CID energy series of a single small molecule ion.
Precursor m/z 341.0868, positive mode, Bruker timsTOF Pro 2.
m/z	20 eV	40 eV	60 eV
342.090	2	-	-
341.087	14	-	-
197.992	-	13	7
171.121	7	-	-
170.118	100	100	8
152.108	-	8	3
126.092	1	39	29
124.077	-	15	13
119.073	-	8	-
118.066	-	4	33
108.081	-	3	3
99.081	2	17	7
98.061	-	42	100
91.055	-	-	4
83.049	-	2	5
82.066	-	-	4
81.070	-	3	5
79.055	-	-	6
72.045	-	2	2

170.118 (C9H16NO2+) dominates at low energy and 98.061 (C5H8NO+) at high energy.
1. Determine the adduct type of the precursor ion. [M+H]+
2. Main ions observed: 197.992 C8H9BrN+, 170.118 C9H16NO2+, 126.092 C7H12NO+, 124.077 C7H10NO+, 118.066 C8H8N+, 99.081 C6H11O+, 98.061 C5H8NO+
3. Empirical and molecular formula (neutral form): C15H21BrN2O2
4. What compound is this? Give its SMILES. CC1OCCCC1C(=O)NCCNc1cccc(Br)c1
